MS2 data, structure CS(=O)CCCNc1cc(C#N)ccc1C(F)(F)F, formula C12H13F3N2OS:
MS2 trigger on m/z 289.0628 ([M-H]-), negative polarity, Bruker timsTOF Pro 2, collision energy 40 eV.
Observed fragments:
159.0373:100 185.0512:33[C11H6FN2-] 197.0170:17 134.0345:12 165.0466:10 169.0424:8 172.0429:7 68.9952:7[CF3-] 225.0620:7 170.0239:6[C8H3F3N-] 184.0227:6 158.0315:6 171.0370:5 163.0321:4
Ion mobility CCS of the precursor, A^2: 170.9
